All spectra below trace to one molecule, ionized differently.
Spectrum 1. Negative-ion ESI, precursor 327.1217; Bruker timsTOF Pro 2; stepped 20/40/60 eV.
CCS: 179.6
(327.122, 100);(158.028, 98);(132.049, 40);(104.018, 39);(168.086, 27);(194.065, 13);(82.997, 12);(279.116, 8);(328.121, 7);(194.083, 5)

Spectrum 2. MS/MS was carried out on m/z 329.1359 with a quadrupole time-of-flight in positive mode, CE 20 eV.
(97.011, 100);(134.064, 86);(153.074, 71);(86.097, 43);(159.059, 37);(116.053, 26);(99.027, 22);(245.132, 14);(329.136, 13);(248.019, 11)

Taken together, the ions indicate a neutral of 328.1290 from 327.1217 as [M-H]-, 328.1286 from 329.1359 as [M+H]+.
- Which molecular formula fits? C15H24N2O2S2
- Annotate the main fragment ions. from the [M+H]+ precursor, 159.059 C6H11N2OS+, 153.074 C9H13S+, 134.064 C5H12NOS+, 97.011 C5H5S+, 86.097 C5H12N+
- Suggested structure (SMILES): CC(C)CC(NC(=O)NCC1(O)CCSC1)c1cccs1
- Which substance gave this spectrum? 3-[(3-hydroxythiolan-3-yl)methyl]-1-[3-methyl-1-(thiophen-2-yl)butyl]urea
